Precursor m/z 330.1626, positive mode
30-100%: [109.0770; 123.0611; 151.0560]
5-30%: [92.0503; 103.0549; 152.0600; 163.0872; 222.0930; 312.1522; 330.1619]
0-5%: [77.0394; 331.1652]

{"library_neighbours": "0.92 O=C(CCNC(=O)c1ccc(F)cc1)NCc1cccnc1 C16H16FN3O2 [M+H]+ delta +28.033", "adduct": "[M+H]+", "candidate_formulas": "C18H23N3OS (-2.6 ppm), C18H20FN3O2 (+4.2 ppm), C16H28NO2PS (-7.6 ppm); 40 CHNOPSFCl formulas within 10 ppm", "formula": "C18H20FN3O2", "fragments": "222.0930 C12H13FNO2+, 151.0560 C9H8FO+, 123.0611 C8H8F+", "groups": "amide, benzene ring, pyridine, aryl fluoride", "smiles": "Cc1cc(C(=O)NCCC(=O)NCc2ccccn2)cc(C)c1F", "name": "3-[(4-fluoro-3,5-dimethylphenyl)formamido]-N-[(pyridin-2-yl)methyl]propanamide", "instrument": "Bruker timsTOF Pro 2", "collision_energy": "20/40/60 eV combined"}
